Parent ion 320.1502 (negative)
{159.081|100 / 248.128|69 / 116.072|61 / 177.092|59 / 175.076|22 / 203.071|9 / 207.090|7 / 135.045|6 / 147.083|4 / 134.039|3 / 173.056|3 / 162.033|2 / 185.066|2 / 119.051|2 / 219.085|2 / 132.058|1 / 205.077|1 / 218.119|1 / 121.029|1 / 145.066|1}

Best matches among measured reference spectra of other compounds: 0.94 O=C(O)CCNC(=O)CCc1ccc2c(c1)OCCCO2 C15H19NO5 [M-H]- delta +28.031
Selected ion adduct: [M-H]-
exact_mass_neutral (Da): 321.1576
Formula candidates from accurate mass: C17H23NO5 (-0.5 ppm), C15H22F3NO3 (+7.2 ppm), C10H23ClF3N5O (+9.8 ppm); 27 CHNOPSFCl formulas within 10 ppm
Composition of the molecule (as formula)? C17H23NO5
Predicted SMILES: CCN(CCC(=O)O)C(=O)CCc1ccc2c(c1)OCCCO2
Instrument: Bruker timsTOF Pro 2
Collision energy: 40 eV
CCS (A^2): 182.7
